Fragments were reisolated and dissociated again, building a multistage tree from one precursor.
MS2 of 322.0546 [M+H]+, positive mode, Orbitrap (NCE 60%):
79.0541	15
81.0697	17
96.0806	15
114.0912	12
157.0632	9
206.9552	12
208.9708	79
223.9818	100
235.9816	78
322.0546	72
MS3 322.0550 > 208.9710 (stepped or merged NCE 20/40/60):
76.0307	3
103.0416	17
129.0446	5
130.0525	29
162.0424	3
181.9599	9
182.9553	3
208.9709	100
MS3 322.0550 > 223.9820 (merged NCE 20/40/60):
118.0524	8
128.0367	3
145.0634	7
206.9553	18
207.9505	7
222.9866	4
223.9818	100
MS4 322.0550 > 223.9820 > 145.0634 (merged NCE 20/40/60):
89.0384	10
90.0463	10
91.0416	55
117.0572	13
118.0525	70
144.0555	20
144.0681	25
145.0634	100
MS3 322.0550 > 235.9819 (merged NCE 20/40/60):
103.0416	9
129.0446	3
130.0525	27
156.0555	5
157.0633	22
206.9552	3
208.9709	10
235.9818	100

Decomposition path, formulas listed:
C14H17BrN3O+ -(C6H11NO)-> C8H6BrN2+
C14H17BrN3O+ -(C6H10O)-> C8H7BrN3+ -(Br)-> C8H7N3+
C14H17BrN3O+ -(C5H10O)-> C9H7BrN3+
{"formula": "C14H16BrN3O", "smiles": "c1(Br)ccc2ncnc(N3CCCC(CO)C3)c2c1"}
